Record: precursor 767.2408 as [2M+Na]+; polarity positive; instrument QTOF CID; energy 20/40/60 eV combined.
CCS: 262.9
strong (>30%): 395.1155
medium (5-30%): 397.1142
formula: C18H20N4O3S
